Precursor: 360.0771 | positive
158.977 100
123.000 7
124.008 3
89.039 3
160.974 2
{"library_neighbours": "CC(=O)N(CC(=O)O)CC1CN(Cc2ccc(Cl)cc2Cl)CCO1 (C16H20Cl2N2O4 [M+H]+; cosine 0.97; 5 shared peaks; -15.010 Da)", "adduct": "[M+H]+", "candidate_formulas": "C17H15Cl2N5 (-1.7 ppm), C16H19Cl2NO4 (+2.0 ppm), C14H16F2N3O2PS (+8.2 ppm), C20H10F5N (-9.8 ppm); 120 CHNOPSFCl formulas within 10 ppm", "formula": "C16H19Cl2NO4", "fragments": "158.977 C7H5Cl2+, 124.008 C7H5Cl+, 123.000 C7H4Cl+", "smiles": "O=C(O)CCN(C(=O)Cc1c(Cl)cccc1Cl)C1CCOCC1", "instrument": "Bruker timsTOF Pro 2", "collision_energy": "60 eV", "ccs": "173.7"}
